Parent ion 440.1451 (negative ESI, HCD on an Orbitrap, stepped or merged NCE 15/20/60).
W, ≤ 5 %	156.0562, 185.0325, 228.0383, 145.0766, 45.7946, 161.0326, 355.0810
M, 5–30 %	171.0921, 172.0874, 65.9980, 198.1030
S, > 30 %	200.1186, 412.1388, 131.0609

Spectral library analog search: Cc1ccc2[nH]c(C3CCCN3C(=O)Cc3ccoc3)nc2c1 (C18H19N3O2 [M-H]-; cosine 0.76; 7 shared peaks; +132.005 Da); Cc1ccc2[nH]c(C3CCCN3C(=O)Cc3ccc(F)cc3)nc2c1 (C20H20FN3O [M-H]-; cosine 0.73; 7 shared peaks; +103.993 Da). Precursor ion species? [M-H]-. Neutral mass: 441.1525. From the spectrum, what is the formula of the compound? C21H18F3N7O. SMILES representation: FC(F)(F)c1ccc(-n2cc(C(=O)N3CCCC3c3nc4ccc(C)cc4[nH]3)nn2)nc1.
